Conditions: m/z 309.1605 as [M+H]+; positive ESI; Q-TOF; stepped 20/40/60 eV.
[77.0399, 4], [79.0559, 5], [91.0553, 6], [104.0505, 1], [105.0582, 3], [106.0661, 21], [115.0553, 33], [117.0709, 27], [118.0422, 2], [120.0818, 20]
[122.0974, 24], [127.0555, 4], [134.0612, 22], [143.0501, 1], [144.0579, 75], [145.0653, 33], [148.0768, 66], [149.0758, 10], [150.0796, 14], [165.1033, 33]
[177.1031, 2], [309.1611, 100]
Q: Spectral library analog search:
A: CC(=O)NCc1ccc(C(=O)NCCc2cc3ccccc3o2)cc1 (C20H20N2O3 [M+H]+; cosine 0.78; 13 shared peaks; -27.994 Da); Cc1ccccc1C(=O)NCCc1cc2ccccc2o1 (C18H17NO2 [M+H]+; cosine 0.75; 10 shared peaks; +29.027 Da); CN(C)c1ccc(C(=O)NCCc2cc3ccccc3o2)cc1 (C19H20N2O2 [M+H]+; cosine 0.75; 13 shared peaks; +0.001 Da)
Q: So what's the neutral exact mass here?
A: 308.1525
Q: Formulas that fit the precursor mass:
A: C19H20N2O2 (+2.4 ppm), C16H24ClF3 (+4.4 ppm), C11H24N4O4S (+4.5 ppm), C11H25ClN6S (-5.7 ppm), C14H20F4N2O (+6.6 ppm); 25 CHNOPSFCl formulas within 10 ppm
Q: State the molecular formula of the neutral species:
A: C19H20N2O2
Q: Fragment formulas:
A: 165.1033 C9H13N2O+; 148.0768 C9H10NO+; 145.0653 C10H9O+; 144.0579 C10H8O+; 134.0612 C8H8NO+; 122.0974 C8H12N+; 117.0709 C9H9+; 115.0553 C9H7+
Q: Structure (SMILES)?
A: CN(C)c1cccc(C(=O)NCCc2cc3ccccc3o2)c1
